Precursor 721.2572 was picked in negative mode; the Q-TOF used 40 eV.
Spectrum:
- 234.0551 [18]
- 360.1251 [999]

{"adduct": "[2M-H]-", "formula": "C19H20FNO5", "fragments": "360.1251 C19H19FNO5-", "smiles": "O=C(NCC1(C(=O)O)CCCC1)c1ccc(COc2ccc(F)cc2)o1"}
